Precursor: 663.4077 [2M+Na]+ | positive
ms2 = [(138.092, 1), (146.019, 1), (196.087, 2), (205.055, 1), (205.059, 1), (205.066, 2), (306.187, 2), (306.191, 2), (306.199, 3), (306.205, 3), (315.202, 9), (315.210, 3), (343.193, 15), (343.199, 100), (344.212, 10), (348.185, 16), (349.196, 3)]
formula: C18H28N2O3
fragments: 343.199 C18H28N2NaO3+
groups: amide; methoxy
smiles: n1oc(CCC(=O)N2CC3(CCCCC3)C2C(C)C)cc1OC
instrument: Bruker timsTOF Pro 2
collision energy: 60 eV
ccs: 258.7
